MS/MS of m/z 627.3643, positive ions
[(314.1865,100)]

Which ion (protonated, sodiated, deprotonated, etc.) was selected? [2M+H]+
Identify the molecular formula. C18H23N3O2
Instrument: Bruker timsTOF Pro 2
Which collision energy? 20 eV
Collision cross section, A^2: 252.2
